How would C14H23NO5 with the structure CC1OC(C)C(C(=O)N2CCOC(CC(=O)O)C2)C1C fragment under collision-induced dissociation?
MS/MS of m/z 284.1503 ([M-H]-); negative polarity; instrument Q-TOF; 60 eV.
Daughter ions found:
80.0509|11 C5H6N-
83.0130|13 C4H3O2-
95.0500|21 C6H7O-
108.0468|25 C6H6NO-
113.0607|11 C6H9O2-
120.0441|56
122.0608|23 C7H8NO-
133.0543|11 C8H7NO-
134.0596|20
135.0670|15
136.0756|20
157.0866|100 C8H13O3-
